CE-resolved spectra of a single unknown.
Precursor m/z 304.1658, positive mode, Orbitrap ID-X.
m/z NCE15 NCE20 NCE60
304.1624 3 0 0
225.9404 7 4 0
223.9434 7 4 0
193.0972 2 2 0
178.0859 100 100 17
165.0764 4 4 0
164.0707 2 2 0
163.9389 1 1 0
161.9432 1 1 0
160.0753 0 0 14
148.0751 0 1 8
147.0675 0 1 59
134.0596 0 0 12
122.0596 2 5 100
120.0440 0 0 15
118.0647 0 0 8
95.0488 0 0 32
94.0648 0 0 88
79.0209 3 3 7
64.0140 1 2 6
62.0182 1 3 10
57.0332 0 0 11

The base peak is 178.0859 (C10H12NO2+) when the collision energy is low and 122.0596 (C7H8NO+) when it is high.
ADDUCT: [M+H]+
FRAGMENTS: 178.0859 C10H12NO2+, 160.0753 C10H10NO+, 147.0675 C9H9NO+, 134.0596 C8H8NO+, 122.0596 C7H8NO+, 120.0440 C7H6NO+, 95.0488 C6H7O+, 94.0648 C6H8N+
FORMULA: C16H21N3O3
SMILES: c1cccc2c1N(Cc1nc(CC(C)C)no1)CC(CO)O2
NAME: (4-{[3-(2-methylpropyl)-1,2,4-oxadiazol-5-yl]methyl}-3,4-dihydro-2H-1,4-benzoxazin-2-yl)methanol
